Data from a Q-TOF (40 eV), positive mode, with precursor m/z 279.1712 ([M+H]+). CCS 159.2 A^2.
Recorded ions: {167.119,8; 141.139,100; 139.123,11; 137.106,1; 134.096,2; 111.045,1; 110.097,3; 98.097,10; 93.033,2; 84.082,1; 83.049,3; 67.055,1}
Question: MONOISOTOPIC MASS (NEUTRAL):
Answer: 278.1630
Question: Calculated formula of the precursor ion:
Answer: C15H23N2O3+
Question: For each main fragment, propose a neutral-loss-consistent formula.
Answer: 141.139 C8H17N2+; 139.123 C8H15N2+; 98.097 C6H12N+
Question: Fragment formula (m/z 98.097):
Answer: C6H12N+
Question: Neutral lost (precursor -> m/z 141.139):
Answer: C7H6O3
Question: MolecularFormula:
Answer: C15H22N2O3
Question: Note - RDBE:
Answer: 6
Question: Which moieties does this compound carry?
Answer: carboxylic acid; amide; tertiary amine; piperidine; piperazine
Question: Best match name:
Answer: 1-{octahydro-1H-pyrido[1,2-a]pyrazine-2-carbonyl}cyclopent-3-ene-1-carboxylic acid
Question: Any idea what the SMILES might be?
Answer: O=C(O)C1(C(=O)N2CCN3CCCCC3C2)CC=CC1
